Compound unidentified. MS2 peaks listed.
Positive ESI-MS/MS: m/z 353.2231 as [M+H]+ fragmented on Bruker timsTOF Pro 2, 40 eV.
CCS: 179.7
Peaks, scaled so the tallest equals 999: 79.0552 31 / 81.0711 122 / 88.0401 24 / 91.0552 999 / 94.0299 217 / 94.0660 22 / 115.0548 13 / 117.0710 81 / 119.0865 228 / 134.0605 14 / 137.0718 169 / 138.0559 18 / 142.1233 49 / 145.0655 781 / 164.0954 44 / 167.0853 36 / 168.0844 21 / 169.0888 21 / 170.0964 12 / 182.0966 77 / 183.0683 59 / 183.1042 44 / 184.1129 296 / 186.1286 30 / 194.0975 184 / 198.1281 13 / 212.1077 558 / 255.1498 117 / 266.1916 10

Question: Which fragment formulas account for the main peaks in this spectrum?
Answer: 212.1077 C14H14NO+; 194.0975 C14H12N+; 184.1129 C13H14N+; 137.0718 C7H9N2O+; 119.0865 C9H11+; 94.0299 C5H4NO+; 91.0552 C7H7+; 81.0711 C6H9+
Question: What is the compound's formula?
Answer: C22H28N2O2
Question: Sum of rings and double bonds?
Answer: 10
Question: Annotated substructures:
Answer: amide, benzene ring, morpholine
Question: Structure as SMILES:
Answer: CC(Cc1ccccc1)n1cccc1C(=O)N1CCOCC12CCCC2
